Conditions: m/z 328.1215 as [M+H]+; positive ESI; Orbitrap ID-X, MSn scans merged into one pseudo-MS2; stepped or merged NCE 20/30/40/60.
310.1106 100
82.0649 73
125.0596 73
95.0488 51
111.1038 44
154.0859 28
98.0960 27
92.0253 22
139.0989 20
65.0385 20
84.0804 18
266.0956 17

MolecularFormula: C15H21NO5S
Formula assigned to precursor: C15H22NO5S+
Assign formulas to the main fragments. 310.1106 C15H20NO4S+, 154.0859 C8H12NO2+, 125.0596 C7H9O2+, 111.1038 C7H13N+, 98.0960 C6H12N+, 95.0488 C6H7O+, 92.0253 C6H4O+, 82.0649 C5H8N+
Neutral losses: H2O (water) to 310.1106
Annotated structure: COc1cccc(S(=O)(=O)N2CCC(CCC(=O)O)CC2)c1
